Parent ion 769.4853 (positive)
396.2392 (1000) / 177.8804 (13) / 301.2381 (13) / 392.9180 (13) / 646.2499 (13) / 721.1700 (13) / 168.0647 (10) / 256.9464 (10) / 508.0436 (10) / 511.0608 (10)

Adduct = [2M+Na]+
Formula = C20H31N5O2
Smiles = O=C(NC1CCCCC1)NC1CCN(C(=O)C2CCc3cn[nH]c3C2)CC1
Instrument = Bruker timsTOF Pro 2
Collision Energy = 60 eV
Ccs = 223.4
